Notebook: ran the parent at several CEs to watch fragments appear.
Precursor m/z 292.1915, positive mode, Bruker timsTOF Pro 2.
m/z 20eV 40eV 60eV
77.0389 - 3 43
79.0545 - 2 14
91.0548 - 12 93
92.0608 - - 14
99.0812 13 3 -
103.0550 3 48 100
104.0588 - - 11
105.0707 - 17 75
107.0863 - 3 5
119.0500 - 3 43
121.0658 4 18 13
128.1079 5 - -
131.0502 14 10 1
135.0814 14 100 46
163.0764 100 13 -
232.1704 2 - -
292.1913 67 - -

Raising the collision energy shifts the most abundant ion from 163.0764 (C10H11O2+) to 103.0550 (C8H7+).
ADDUCT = [M+H]+
FRAGMENTS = 163.0764 C10H11O2+; 135.0814 C9H11O+; 131.0502 C9H7O+; 121.0658 C8H9O+; 119.0500 C8H7O+; 105.0707 C8H9+; 103.0550 C8H7+; 99.0812 C6H11O+
FORMULA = C17H25NO3
SMILES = COC(=O)C(c1ccccc1C)N(C)CC1CCOCC1
NAME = methyl 2-{methyl[(oxan-4-yl)methyl]amino}-2-(2-methylphenyl)acetate
